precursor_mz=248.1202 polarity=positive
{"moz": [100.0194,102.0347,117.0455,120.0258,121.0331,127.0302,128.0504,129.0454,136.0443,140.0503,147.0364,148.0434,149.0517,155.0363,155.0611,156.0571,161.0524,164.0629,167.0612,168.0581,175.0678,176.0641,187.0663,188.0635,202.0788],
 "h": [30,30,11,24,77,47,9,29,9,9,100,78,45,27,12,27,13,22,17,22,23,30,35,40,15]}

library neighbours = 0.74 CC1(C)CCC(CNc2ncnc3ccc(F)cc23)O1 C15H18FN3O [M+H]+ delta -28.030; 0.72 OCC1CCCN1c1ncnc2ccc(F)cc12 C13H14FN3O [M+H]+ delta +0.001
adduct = [M+H]+
neutral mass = 247.1121
formula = C13H14FN3O
precursor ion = C13H15FN3O+
groups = benzene ring, pyrimidine, aryl fluoride
smiles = Fc1cccc2c(NCC3CCCO3)ncnc12
name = 8-fluoro-N-{[(2S)-oxolan-2-yl]methyl}quinazolin-4-amine
instrument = Bruker timsTOF Pro 2
collision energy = 60 eV
ccs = 153.3
